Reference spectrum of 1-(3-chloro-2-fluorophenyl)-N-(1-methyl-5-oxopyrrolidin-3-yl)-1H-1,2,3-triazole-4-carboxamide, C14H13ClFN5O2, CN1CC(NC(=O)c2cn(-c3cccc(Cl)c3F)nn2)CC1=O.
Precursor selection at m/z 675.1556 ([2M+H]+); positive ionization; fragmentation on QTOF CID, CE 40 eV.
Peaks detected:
MEDIUM, 5-30%: m/z 99.0567 [C4H7N2O+]
TALL, >30%: m/z 98.0600 [C5H8NO+] 268.0647 338.0814 [C14H14ClFN5O2+]
Collision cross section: 245.0
